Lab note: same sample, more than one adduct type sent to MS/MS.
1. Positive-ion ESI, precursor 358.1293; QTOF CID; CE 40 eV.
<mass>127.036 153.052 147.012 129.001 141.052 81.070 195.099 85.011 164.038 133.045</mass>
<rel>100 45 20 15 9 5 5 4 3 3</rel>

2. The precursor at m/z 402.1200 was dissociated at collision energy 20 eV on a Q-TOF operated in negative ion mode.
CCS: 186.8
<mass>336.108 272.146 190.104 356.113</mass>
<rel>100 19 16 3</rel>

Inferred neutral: 357.1220 from 358.1293 as [M+H]+, 357.1218 from 402.1200 as [M+HCOO]-
Question: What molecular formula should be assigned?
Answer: C17H21F2NO3S
Question: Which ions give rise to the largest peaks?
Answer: from the [M+H]+ precursor, 153.052 C9H7F2+; 147.012 C5H7O3S+; 141.052 C8H7F2+; 129.001 C5H5O2S+; 127.036 C7H5F2+
Question: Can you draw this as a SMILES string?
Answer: O=C(NCC1(c2c(F)cccc2F)CCCC1)C1CCS(=O)(=O)C1
